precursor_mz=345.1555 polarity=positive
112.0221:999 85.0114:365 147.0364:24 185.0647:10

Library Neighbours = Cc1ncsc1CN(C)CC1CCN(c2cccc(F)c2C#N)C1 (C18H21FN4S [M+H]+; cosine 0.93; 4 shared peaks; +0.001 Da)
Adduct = [M+H]+
Formula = C18H21FN4S
Fragments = 112.0221 C5H6NS+
Smiles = Cc1ncsc1CN(C)CC1CCN(c2ccc(F)cc2C#N)C1
Instrument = Bruker timsTOF Pro 2
Collision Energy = 60 eV
Ccs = 176.2
